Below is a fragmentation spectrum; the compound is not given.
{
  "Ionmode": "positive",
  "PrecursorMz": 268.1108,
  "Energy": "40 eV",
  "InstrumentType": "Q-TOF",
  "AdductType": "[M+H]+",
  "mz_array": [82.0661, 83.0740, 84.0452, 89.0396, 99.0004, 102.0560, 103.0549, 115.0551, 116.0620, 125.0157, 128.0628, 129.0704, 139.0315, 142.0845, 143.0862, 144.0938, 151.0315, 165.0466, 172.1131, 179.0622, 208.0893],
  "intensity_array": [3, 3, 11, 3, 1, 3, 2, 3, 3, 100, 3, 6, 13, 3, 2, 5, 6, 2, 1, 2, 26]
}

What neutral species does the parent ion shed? C2H4O2 (acetic acid) to 208.0893. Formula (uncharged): C14H18ClNO2. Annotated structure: O=C(O)CCN1CCCC1Cc1ccccc1Cl.
